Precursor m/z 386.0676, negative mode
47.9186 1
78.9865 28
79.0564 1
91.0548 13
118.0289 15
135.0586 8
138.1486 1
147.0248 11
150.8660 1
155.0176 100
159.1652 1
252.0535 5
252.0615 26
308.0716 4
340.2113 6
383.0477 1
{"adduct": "[M-H]-", "formula": "C17H16F3NO4S", "smiles": "c1cccc(S(C)(=O)=O)c1C(=O)NCc1ccc(OCC(F)(F)F)cc1", "name": "2-methanesulfonyl-N-{[4-(2,2,2-trifluoroethoxy)phenyl]methyl}benzamide", "instrument": "Bruker timsTOF Pro 2", "collision_energy": "40 eV", "ccs": "199.6"}
